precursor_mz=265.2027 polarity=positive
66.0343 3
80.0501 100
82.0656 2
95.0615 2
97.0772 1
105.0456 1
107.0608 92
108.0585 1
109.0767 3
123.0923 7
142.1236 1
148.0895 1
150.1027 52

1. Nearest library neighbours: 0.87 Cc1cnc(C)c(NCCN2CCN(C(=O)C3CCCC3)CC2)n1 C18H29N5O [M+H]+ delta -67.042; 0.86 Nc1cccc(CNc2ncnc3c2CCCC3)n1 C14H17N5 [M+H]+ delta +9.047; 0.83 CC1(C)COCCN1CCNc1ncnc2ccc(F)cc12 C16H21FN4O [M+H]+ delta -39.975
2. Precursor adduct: [M+H]+
3. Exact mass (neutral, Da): 264.1950
4. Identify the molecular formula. C14H24N4O
5. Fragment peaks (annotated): 150.1027 C8H12N3+, 123.0923 C7H11N2+, 107.0608 C6H7N2+, 80.0501 C5H6N+, 66.0343 C4H4N+
6. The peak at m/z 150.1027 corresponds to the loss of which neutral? C6H13NO
7. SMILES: Cc1cnc(C)c(NCCN2CCOC(C)(C)C2)n1
8. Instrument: Bruker timsTOF Pro 2
9. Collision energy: 60 eV
10. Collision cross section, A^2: 160.5
